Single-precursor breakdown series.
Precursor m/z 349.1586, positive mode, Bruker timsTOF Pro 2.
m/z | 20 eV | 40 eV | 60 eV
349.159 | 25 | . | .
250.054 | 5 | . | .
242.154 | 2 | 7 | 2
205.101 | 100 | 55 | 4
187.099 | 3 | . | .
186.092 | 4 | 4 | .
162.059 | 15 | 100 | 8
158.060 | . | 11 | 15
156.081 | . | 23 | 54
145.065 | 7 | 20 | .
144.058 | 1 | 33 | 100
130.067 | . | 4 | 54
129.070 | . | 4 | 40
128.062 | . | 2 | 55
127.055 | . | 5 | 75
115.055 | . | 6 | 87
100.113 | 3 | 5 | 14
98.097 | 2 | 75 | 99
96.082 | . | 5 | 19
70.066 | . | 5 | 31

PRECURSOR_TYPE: [M+H]+
Formula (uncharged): C18H24N2O3S
Proper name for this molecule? N-[2-(naphthalen-1-yloxy)ethyl]azepane-1-sulfonamide
Molecular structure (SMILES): O=S(=O)(NCCOc1cccc2ccccc12)N1CCCCCC1
